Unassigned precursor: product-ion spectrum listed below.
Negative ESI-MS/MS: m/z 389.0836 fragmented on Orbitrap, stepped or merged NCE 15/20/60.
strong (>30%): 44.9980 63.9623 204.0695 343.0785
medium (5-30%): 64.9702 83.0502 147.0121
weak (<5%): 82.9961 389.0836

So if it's [M+HCOO]-, the molecule itself is 389.0836 - 44.9982 = 344.0854 Da.
formula_candidates=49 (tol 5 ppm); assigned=C14H20N2O4S2; error=-3.1 ppm; rdbe=6
Major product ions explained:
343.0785 C14H19N2O4S2-, loss of formic acid from the adduct (CH2O2)
204.0695 C8H14NO3S-, loss of C7H7NO3S
147.0121 C5H7O3S-, loss of C10H14N2O3S
83.0502 C5H7O-, loss of C10H14N2O5S2
64.9702 HO2S-, loss of C15H20N2O4S
63.9623 O2S-, loss of C15H21N2O4S
Product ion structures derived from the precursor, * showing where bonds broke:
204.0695 *N1CCOC2(CCS(=O)(=O)CC2)C1
147.0121 *OC1(*)CCS(=O)(=O)CC1
The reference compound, O=C(NCc1cccs1)N1CCOC2(CCS(=O)(=O)CC2)C1, has the formula C14H20N2O4S2.
